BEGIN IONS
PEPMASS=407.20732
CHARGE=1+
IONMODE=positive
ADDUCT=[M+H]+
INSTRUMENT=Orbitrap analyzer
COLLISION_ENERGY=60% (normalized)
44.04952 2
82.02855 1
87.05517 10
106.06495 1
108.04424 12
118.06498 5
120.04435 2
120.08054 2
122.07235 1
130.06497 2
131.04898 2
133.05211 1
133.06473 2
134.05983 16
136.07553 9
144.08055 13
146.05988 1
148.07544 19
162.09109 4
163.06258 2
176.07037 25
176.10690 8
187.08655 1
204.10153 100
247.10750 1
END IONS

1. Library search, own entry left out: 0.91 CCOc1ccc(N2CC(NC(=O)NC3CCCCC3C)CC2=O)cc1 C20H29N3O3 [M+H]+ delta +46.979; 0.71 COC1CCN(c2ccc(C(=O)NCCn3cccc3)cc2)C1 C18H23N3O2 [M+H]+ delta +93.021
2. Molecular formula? C23H26N4O3
3. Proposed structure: CCOc1ccc(N2CC(NC(=O)NCCn3ccc4ccccc43)CC2=O)cc1
